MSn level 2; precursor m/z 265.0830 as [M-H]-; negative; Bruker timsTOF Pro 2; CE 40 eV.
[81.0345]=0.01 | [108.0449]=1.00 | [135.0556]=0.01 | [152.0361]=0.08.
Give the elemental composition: C12H14N2O5
Which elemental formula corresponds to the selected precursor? C12H13N2O5-
What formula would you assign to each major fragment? 152.0361 C7H6NO3-, 108.0449 C6H6NO-
Substructures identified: carboxylic acid, amide, morpholine
Can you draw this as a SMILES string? O=C(O)C1COCCN1C(=O)c1coc(C2CC2)n1
